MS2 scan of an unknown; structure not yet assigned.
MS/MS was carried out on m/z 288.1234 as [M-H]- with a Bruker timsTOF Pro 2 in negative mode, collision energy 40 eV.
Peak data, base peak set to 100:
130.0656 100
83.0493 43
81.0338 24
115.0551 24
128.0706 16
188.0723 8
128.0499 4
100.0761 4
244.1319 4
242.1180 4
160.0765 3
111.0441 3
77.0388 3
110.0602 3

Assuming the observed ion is [M-H]-, M is 288.1234 + 1.0073 = 289.1307 Da.
23 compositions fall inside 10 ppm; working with C16H19NO4 (-2.5 ppm; RDBE 8).
Can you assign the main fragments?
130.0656 C9H8N-, loss of C7H10O4
128.0706 C6H10NO2-, loss of C10H8O2
115.0551 C9H7-, loss of C7H11NO4
83.0493 C5H7O-, loss of C11H11NO3
81.0338 C5H5O-, loss of C11H13NO3
The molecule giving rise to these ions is O=C(NC1(C(=O)O)CCc2ccccc21)C1CCCCO1 (C16H19NO4).
